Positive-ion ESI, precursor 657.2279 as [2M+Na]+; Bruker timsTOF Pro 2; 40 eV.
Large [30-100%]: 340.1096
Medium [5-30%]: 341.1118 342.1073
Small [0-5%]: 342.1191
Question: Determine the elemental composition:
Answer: C16H19N3O2S
